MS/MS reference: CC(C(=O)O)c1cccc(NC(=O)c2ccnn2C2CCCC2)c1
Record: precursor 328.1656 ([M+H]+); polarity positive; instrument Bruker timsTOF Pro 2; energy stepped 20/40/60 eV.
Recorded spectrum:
large [30-100%]: 95.025, 214.098. medium [5-30%]: 120.082, 260.104. small [0-5%]: 186.067, 196.087, 328.166.
Ion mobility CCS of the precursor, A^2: 256.4
